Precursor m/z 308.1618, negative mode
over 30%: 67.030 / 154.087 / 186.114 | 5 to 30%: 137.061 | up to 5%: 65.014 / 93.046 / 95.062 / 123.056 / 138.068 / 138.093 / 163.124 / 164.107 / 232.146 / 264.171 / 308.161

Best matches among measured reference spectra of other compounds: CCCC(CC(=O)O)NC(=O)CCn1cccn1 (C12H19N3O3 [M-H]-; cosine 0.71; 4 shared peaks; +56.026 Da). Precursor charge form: [M-H]-. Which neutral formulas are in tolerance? C15H23N3O4 (+0.7 ppm), C13H20FN7O (-7.3 ppm), C15H24ClN5 (-9.5 ppm); 20 CHNOPSFCl formulas within 10 ppm. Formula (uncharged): C15H23N3O4. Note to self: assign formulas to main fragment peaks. 232.146 C13H18N3O-, 186.114 C9H16NO3-, 154.087 C8H12NO2-, 138.068 C6H8N3O-, 137.061 C8H9O2-, 93.046 C5H5N2-, 67.030 C3H3N2-. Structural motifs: carboxylic acid; amide; methoxy; pyrazole. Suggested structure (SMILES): COC1CCCC(C(NC(=O)C(C)n2cccn2)C(=O)O)C1. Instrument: Bruker timsTOF Pro 2. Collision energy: 40 eV. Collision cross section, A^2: 176.8.
